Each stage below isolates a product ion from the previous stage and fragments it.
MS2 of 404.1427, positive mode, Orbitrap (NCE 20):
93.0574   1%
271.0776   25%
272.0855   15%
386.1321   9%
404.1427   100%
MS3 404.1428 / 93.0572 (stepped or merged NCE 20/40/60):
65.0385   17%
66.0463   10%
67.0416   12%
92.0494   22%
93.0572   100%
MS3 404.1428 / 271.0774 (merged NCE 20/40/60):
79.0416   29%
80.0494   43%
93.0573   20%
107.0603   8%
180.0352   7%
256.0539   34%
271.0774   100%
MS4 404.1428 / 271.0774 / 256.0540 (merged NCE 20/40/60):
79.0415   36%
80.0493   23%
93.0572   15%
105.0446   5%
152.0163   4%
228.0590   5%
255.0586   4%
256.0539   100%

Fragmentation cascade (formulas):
C23H22N3O2S+, minus C17H15N2O2S gives C6H7N+
C23H22N3O2S+, minus C9H9O gives C14H13N3OS+, minus CH3 gives C13H10N3OS+
adduct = [M+H]+
formula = C23H21N3O2S
smiles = COc1ccc2nc(N(Cc3ccncc3)C(=O)CCc3ccccc3)sc2c1
